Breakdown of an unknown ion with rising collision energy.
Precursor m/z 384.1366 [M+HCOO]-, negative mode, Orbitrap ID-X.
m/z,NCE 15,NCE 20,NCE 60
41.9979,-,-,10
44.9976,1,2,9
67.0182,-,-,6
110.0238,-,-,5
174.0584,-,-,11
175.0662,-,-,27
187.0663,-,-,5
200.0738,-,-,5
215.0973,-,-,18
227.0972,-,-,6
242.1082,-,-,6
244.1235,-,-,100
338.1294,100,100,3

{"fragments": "338.1294 C19H17FN3O2-", "formula": "C19H18FN3O2", "smiles": "O=C(c1ccoc1)N1CCCC(c2cc(-c3ccc(F)cc3)n[nH]2)C1", "name": "3-[3-(4-FLUOROPHENYL)-1H-PYRAZOL-5-YL]-1-(FURAN-3-CARBONYL)PIPERIDINE"}
